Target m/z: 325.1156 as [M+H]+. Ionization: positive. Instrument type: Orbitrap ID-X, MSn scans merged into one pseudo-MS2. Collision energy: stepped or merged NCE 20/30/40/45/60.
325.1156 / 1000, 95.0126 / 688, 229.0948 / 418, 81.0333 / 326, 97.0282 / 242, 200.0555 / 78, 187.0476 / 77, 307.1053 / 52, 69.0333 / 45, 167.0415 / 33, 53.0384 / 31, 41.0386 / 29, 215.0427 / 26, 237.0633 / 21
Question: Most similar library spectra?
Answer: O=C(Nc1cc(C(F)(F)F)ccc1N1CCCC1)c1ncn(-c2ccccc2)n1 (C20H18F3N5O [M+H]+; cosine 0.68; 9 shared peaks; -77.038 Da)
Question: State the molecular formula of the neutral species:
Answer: C16H15F3N2O2
Question: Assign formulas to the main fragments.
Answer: 229.0948 C11H12F3N2+, 97.0282 C5H5O2+, 95.0126 C5H3O2+
Question: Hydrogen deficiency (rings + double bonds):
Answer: 9
Question: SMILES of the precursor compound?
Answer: O=C(Nc1cc(C(F)(F)F)ccc1N1CCCC1)c1ccco1
